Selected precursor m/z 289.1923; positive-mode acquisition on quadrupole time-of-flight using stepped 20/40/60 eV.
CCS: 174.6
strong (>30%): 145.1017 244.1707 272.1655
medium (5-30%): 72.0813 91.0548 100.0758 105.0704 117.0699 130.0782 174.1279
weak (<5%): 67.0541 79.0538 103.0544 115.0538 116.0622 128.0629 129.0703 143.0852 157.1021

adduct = [M+H]+
neutral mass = 288.1838
precursor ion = C17H25N2O2+
fragments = 272.1655 C17H22NO2+; 244.1707 C16H22NO+; 145.1017 C11H13+
neutral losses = H3N (ammonia) to 272.1655; CH3NO (formamide (or NH3 + CO)) to 244.1707
diagnostic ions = 91.0548 = benzyl/tropylium
formula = C17H24N2O2
rdbe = 7
groups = amide; benzene ring
smiles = CC(C)(CNC(=O)Cc1ccc2c(c1)CCCC2)C(N)=O
